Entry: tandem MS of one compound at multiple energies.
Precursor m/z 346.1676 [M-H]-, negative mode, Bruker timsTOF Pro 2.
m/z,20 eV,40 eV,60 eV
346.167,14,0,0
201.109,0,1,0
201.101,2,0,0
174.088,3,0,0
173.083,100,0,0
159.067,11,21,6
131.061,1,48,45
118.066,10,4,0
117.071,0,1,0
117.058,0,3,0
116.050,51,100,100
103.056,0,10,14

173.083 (C9H9N4-) dominates at low energy and 116.050 (C8H6N-) at high energy.
FRAGMENTS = 173.083 C9H9N4-; 159.067 C8H7N4-; 118.066 C8H8N-; 116.050 C8H6N-; 103.056 C8H7-
FORMULA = C20H21N5O
SMILES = Cc1ccc(-c2nnn(CC(=O)NCC3(c4ccccc4)CC3)n2)cc1
